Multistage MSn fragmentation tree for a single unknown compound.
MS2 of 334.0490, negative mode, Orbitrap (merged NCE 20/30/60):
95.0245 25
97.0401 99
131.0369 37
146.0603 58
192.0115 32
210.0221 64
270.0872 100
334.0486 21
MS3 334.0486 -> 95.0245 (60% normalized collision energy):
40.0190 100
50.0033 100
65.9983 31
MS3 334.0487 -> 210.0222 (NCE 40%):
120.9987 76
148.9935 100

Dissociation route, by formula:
C14H12N3O5S- -(C10H9NO4S)-> C4H3N2O-
C14H12N3O5S- -(C5H4N2O2)-> C9H8NO3S-
Question: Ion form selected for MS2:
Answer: [M-H]-
Question: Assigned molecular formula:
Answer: C14H13N3O5S
Question: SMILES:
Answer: Cc1cc(NC(=O)C2=C(O)c3ccccc3S(=O)(=O)N2C)no1
Question: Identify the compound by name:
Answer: isoxicam
